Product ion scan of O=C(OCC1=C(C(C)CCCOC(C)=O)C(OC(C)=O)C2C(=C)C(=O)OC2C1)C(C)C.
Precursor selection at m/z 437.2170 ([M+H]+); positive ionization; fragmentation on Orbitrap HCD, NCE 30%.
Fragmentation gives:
# MZ;Abund
183.1169;999
247.1329;514
229.1224;437
201.1273;306
157.1011;187
211.1118;178
155.0853;145
143.0854;140
173.0600;121
71.0488;119
201.0912;96
193.1008;85
